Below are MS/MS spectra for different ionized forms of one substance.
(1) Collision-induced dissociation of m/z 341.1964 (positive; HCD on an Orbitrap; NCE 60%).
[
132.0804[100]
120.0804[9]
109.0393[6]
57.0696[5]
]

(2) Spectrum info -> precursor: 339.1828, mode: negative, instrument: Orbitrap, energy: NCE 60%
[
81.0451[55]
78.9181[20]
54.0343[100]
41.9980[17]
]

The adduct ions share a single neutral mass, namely 340.1891 from 341.1964 as [M+H]+; 340.1901 from 339.1828 as [M-H]-.
{"formula": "C19H24N4O2", "fragments": "from the [M+H]+ precursor, 132.0804 C9H10N+, 120.0804 C8H10N+, 109.0393 C5H5N2O+, 57.0696 C4H9+", "smiles": "CC(C)CC(=O)N1CCc2cc(CNC(=O)c3ccnn3C)ccc21", "name": "1-METHYL-N-{[1-(3-METHYLBUTANOYL)-2,3-DIHYDRO-1H-INDOL-5-YL]METHYL}-1H-PYRAZOLE-5-CARBOXAMIDE"}
